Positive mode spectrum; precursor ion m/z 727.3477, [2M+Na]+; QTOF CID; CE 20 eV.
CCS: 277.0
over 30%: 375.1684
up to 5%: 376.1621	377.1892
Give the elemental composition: C21H24N2O3. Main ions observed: 375.1684 C21H24N2NaO3+.
